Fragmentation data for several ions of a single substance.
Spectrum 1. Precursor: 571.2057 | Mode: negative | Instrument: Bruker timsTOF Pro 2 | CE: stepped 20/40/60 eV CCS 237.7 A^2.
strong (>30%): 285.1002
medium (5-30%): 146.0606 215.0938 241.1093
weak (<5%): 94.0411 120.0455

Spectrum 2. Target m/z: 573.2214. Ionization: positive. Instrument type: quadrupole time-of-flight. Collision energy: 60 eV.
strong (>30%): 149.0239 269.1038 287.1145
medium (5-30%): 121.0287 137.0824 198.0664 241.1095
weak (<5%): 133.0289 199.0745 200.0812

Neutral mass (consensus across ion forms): 286.1065 from 571.2057 as [2M-H]-; 286.1071 from 573.2214 as [2M+H]+
1. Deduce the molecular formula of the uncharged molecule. C14H14N4O3
2. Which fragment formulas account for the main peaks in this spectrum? from the [2M-H]- precursor, 285.1002 C14H13N4O3-; 241.1093 C13H13N4O-; 215.0938 C11H11N4O-; 146.0606 C9H8NO-
3. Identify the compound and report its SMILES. Cc1nnc2n1CCN(C(=O)c1cccc(C(=O)O)c1)C2
